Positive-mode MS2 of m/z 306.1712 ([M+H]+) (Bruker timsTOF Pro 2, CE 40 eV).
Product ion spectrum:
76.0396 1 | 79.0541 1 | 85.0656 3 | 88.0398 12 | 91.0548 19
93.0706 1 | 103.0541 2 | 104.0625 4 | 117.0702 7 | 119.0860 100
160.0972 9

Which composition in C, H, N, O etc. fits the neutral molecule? C17H23NO4
Identify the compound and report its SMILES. CCc1ccc(CC(=O)N(CC(=O)O)C2CCOCC2)cc1
